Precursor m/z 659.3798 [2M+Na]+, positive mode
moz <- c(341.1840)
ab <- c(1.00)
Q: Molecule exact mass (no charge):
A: 318.1943
Q: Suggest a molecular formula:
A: C18H26N2O3
Q: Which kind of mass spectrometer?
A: Bruker timsTOF Pro 2
Q: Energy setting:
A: stepped 20/40/60 eV
Q: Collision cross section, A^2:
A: 265.7
